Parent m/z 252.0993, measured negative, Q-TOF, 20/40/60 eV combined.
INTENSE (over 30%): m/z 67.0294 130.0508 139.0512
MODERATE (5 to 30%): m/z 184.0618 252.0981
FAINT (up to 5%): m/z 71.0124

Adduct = [M-H]-
Neutral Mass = 253.1063
Formula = C11H15N3O4
Fragments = 184.0618 C8H10NO4-; 130.0508 C5H8NO3-; 71.0124 C3H3O2-; 67.0294 C3H3N2-
Groups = carboxylic acid, amide, morpholine, pyrazole
Smiles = O=C(O)C1COCCN1C(=O)CCn1cccn1
